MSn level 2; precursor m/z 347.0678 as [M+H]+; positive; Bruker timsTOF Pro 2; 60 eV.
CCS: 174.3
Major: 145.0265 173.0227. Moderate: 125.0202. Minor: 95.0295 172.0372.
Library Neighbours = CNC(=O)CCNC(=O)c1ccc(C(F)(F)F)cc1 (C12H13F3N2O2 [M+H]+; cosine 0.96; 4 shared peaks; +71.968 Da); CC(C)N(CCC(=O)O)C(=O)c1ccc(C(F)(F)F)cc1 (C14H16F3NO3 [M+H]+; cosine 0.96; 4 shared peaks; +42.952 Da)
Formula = C14H13F3N2O3S
Fragments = 145.0265 C7H4F3+; 125.0202 C7H3F2+; 95.0295 C6H4F+
Smiles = CS(=O)(=O)C1(c2noc(-c3ccc(F)c(C(F)F)c3)n2)CCC1
Name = 5-[3-(difluoromethyl)-4-fluorophenyl]-3-(1-methanesulfonylcyclobutyl)-1,2,4-oxadiazole
